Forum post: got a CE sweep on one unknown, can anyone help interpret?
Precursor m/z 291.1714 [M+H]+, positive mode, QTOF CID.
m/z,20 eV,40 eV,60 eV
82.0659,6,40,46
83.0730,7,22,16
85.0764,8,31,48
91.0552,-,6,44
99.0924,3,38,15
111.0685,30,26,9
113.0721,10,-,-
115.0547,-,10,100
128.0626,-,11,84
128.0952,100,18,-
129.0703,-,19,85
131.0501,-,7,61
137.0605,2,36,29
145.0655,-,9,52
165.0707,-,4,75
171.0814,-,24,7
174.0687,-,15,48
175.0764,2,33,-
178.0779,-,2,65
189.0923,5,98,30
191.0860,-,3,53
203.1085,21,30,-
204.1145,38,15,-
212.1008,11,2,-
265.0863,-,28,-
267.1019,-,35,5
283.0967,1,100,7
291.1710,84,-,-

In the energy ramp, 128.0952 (C6H12N2O+) starts as the base peak and 115.0547 (C9H7+) ends as it.
- Peak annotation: 189.0923 C12H13O2+, 175.0764 C11H11O2+, 174.0687 C11H10O2+, 171.0814 C12H11O+, 145.0655 C10H9O+, 137.0605 C8H9O2+, 131.0501 C9H7O+, 129.0703 C10H9+
- Formula: C16H22N2O3
- Connectivity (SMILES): CC=Cc1ccc(OCC(=O)N2CCC(N)C2)c(OC)c1
